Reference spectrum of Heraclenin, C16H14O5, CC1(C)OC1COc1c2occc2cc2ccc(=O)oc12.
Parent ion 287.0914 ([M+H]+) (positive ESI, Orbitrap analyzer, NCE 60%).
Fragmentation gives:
41.039 9 C3H5+
43.018 11 C2H3O+
57.070 7 C4H9+
65.038 18 C5H5+
67.054 63 C5H7+
89.038 14
129.033 13
131.049 22
145.028 22
147.044 100
157.028 15 C10H5O2+
159.044 7 C10H7O2+
173.023 26 C10H5O3+
174.031 8 C10H6O3+
175.039 19 C10H7O3+
203.034 32 C11H7O4+
